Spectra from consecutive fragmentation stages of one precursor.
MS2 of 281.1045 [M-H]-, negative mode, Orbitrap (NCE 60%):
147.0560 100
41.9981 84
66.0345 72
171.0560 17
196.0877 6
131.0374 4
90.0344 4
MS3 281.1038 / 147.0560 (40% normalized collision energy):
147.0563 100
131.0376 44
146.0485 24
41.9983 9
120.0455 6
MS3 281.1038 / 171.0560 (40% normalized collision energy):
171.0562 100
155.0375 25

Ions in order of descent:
C15H13N4O2-, minus C7H6N2O gives C8H7N2O-
C15H13N4O2-, minus C5H6N2O gives C10H7N2O-
Q: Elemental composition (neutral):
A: C15H14N4O2
Q: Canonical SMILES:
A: CC(=C1C(=O)Nc2ccc(NC(N)=O)cc21)c1ccc[nH]1
